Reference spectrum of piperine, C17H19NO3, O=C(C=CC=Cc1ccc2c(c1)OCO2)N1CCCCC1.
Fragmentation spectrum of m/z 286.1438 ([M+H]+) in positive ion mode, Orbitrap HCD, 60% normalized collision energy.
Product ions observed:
Tall, > 30 %:
115.0541, 135.0441, 143.0492
Medium, 5–30 %:
69.0696, 159.0441, 171.0444, 201.0550
Short, ≤ 5 %:
41.0385, 79.0539, 103.0539, 117.0697, 173.0600
